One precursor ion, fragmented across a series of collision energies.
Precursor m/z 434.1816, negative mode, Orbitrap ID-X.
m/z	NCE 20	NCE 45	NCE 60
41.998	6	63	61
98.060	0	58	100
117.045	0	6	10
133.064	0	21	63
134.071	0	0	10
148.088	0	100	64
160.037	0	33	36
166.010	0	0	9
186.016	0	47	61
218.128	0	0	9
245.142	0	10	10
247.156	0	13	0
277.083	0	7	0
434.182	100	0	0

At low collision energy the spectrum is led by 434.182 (C21H23F3N5O2-); at high energy, 98.060 (C5H8NO-) takes over.
{"adduct": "[M-H]-", "fragments": "247.156 C13H19N4O-, 160.037 C7H5F3N-, 148.088 C8H10N3-, 134.071 C7H8N3-, 133.064 C7H7N3-, 117.045 C7H5N2-, 98.060 C5H8NO-, 41.998 CNO-", "formula": "C21H24F3N5O2", "smiles": "Cn1c(CNC(=O)C2CCC2)nc2c1CN(C(=O)Nc1ccc(C(F)(F)F)cc1)CC2"}
